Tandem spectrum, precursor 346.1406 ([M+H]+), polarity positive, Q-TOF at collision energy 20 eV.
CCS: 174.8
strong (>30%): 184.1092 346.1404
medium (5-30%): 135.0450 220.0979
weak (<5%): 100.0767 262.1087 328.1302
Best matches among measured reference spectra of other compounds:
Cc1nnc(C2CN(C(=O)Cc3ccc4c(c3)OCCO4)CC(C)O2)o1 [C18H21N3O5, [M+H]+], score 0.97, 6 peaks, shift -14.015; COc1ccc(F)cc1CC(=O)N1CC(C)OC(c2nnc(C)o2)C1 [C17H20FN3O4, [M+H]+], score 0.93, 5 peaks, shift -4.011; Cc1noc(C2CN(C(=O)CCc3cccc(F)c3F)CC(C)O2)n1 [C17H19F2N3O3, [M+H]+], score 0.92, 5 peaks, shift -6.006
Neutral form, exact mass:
345.1325
Chemical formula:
C17H19N3O5
Write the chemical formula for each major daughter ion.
328.1302 C17H18N3O4+, 262.1087 C14H16NO4+, 220.0979 C12H14NO3+, 184.1092 C8H14N3O2+, 135.0450 C8H7O2+, 100.0767 C5H10NO+
In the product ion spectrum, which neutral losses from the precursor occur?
H2O (water) to 328.1302
Any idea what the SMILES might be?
Cc1nnc(C2CN(C(=O)Cc3ccc4c(c3)OCO4)CC(C)O2)o1
